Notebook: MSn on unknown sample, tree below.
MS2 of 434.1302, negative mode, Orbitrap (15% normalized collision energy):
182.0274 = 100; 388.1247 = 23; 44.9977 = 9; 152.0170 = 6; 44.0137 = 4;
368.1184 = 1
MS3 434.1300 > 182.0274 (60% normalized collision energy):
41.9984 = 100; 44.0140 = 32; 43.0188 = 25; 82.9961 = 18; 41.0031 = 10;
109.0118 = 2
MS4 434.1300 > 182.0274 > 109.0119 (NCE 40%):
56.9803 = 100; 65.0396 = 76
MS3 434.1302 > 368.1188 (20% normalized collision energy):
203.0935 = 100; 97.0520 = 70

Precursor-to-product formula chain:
C19H21FN5O4S- -(C11H13FN4O2)-> C8H8NO2S- -(C2H3NO2)-> C6H5S-
C19H21FN5O4S- -(CH3FO2)-> C18H18N5O2S-
- Precursor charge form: [M+HCOO]-
- State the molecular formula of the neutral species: C18H20FN5O2S
- Tentative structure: Cc1c(NC(=O)NC(CCO)c2cccs2)nnn1Cc1ccccc1F
